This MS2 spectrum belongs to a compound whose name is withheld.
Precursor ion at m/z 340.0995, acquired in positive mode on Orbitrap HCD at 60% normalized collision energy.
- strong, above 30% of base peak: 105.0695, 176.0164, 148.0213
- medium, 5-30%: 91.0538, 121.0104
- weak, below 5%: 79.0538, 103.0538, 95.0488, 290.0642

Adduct [M+H]+ -> M = 340.0995 - 1.0073 = 339.0922 Da
Taking C19H17NO3S from the 39 candidates at 5 ppm (-2.0 ppm error, RDBE 12).
Breaking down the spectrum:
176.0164 C9H6NOS+, loss of C10H12O2
148.0213 C8H6NS+, loss of C11H12O3
105.0695 C8H9+, loss of C11H9NO3S
103.0538 C8H7+, loss of C11H11NO3S
91.0538 C7H7+, loss of C12H11NO3S; benzyl/tropylium
79.0538 C6H7+, loss of C13H11NO3S
Portions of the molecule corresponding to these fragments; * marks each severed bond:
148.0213 *Nc1c(*)sc2ccccc12
105.0695 *CCc1ccccc1
103.0538 *CCc1ccccc1
91.0538 *Cc1ccccc1
Annotation: COC(=O)c1sc2ccccc2c1NC(=O)CCc1ccccc1, C19H17NO3S
